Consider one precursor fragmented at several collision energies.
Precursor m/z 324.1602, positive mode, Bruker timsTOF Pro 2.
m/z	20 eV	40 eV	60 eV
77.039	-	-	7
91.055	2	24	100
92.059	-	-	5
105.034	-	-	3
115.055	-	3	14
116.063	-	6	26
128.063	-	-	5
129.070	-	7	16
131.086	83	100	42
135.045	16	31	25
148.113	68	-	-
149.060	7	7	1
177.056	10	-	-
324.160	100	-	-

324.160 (C20H22NO3+) is most intense at low collision energy but is overtaken by 91.055 (C7H7+) at high collision energy.
Adduct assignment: [M+H]+
Which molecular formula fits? C20H21NO3
Canonical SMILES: O=C(CCc1cccc2c1OCO2)NCC1CCc2ccccc21
